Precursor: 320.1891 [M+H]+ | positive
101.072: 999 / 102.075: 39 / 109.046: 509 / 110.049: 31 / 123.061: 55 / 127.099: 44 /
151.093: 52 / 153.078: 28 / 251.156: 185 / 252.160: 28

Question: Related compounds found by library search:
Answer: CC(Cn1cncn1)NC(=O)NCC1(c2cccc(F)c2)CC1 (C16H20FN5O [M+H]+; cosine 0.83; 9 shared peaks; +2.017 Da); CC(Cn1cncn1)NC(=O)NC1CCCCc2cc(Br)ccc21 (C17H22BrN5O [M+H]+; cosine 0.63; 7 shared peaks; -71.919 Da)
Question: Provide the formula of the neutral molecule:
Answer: C16H22FN5O
Question: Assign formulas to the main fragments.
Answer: 251.156 C14H20FN2O+, 151.093 C10H12F+, 127.099 C5H11N4+, 123.061 C8H8F+, 109.046 C7H6F+, 101.072 C4H9N2O+
Question: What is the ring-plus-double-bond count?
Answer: 8
Question: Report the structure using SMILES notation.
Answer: n1cncn1CC(C)NC(=O)NCC(C)(C)c1ccc(F)cc1
Question: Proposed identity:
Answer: 1-[2-(4-fluorophenyl)-2-methylpropyl]-3-[1-(1H-1,2,4-triazol-1-yl)propan-2-yl]urea
Question: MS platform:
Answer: Bruker timsTOF Pro 2
Question: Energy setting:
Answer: 40 eV
Question: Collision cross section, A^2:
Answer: 169.3
